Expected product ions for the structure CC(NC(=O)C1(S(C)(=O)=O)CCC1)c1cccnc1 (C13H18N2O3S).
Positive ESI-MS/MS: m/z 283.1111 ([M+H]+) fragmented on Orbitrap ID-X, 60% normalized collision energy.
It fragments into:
#Ion m/z	Intensity
121.0760	100
106.0650	81
132.0808	25
96.0442	9
80.0492	9
105.0572	7
160.0759	7
79.0540	6
71.0489	6
149.0710	6
189.1025	4
53.0384	3
107.0728	3
175.0870	3
203.1184	3
104.0493	2
